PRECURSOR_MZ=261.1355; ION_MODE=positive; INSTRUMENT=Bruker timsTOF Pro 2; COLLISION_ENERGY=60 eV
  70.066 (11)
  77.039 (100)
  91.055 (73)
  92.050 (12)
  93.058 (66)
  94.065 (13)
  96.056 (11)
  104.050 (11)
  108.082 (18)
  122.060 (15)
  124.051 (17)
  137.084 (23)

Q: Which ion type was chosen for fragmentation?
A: [M+H]+
Q: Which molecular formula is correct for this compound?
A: C13H16N4O2
Q: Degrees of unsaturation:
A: 8
Q: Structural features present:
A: amide; pyridine; pyrazole
Q: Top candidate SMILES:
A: CC(C)c1cc(C(=O)Nc2ccnn2C)cc(=O)[nH]1
